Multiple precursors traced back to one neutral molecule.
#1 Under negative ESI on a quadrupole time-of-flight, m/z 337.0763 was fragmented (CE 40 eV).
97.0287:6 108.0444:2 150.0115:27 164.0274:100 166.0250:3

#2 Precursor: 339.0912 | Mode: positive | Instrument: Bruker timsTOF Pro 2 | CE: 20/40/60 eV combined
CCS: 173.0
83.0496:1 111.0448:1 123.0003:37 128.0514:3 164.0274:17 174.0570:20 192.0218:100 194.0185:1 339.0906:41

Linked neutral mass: 338.0836 from 337.0763 as [M-H]-, 338.0839 from 339.0912 as [M+H]+
Q: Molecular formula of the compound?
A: C16H16ClFN2O3
Q: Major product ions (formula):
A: from the [M+H]+ precursor, 174.0570 C7H9FNO3+
Q: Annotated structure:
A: Cn1c(C(=O)N2CCC(C(F)C(=O)O)C2)c(Cl)c2ccccc21
